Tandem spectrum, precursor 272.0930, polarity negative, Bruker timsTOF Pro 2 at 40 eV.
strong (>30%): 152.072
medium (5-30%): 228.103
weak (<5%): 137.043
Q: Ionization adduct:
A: [M-H]-
Q: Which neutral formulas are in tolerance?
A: C15H15NO4 (+0.6 ppm), C13H17F2NOS (+1.4 ppm), C6H14F3N7S (+7.1 ppm); 25 CHNOPSFCl formulas within 10 ppm
Q: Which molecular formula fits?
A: C15H15NO4
Q: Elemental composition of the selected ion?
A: C15H14NO4-
Q: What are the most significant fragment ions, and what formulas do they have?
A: 228.103 C14H14NO2-, 152.072 C8H10NO2-
Q: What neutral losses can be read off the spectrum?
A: CO2 (carbon dioxide) to 228.103
Q: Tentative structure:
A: C1(=O)C2CCCCC2C(=O)N1c1ccc(C(=O)O)cc1
